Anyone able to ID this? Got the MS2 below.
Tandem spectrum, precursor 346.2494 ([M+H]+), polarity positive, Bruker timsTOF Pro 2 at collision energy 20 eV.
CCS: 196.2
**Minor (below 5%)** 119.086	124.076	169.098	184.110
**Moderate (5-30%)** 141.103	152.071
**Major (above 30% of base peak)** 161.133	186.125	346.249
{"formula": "C20H31N3O2", "groups": "amide, tertiary amine, benzene ring, piperidine", "smiles": "CC(C)Cc1ccc(C(C)NC(=O)CN2CCCC(C(N)=O)C2)cc1", "name": "1-[({1-[4-(2-methylpropyl)phenyl]ethyl}carbamoyl)methyl]piperidine-3-carboxamide"}
